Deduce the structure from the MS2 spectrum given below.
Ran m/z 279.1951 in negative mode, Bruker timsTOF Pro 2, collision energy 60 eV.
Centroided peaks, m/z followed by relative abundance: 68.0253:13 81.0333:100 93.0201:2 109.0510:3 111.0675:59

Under [M-H]-, neutral M equals 279.1951 + 1.0073 = 280.2024 Da.
The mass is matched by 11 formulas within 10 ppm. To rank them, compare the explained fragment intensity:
C13H24N6O +4.3 ppm, 100%
C17H28O3 -5.2 ppm, 64%
C15H27F3O +3.5 ppm, 7%
With C13H24N6O, the peak at m/z 111.0675 becomes C4H7N4-; with C17H28O3 it stays unassigned.
Most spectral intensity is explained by C13H24N6O; it sits at +4.3 ppm with RDBE 5.
Can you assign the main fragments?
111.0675 C4H7N4-, loss of C9H16N2O
109.0510 C4H5N4-, loss of C9H18N2O
81.0333 C5H5O-, loss of C8H18N6
68.0253 C2H2N3-, loss of C11H21N3O
In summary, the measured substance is CN(Cc1nnc[nH]1)C(=O)NCC1CCCCN1CC, of composition C13H24N6O.
